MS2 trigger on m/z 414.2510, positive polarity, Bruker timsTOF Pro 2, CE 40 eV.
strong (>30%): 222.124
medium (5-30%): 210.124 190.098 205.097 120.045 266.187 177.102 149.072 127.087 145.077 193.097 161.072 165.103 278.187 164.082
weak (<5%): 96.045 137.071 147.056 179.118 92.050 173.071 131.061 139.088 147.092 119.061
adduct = [M+H]+
neutral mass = 413.2427
formula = C22H31N5O3
smiles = COCCn1cc(C2C(CNC(=O)c3cncc(C)c3)CC(=O)N2C(C)(C)C)cn1
